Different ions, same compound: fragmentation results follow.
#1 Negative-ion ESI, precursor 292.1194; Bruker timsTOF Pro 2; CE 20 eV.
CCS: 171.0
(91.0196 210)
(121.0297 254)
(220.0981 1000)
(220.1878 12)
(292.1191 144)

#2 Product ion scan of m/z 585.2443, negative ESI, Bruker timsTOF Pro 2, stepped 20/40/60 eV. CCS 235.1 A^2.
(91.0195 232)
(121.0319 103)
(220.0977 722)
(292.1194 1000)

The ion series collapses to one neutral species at 293.1267 from 292.1194 as [M-H]-, 293.1258 from 585.2443 as [2M-H]-.
Question: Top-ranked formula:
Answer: C15H19NO5
Question: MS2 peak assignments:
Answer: from the [M-H]- precursor, 220.0981 C12H14NO3-; 121.0297 C7H5O2-; 91.0196 C6H3O-
Question: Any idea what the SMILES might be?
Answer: CC(C)CN(CCC(=O)O)C(=O)c1cccc2c1OCO2
Question: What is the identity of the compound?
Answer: 3-[1-(1,3-dioxaindan-4-yl)-N-(2-methylpropyl)formamido]propanoic acid
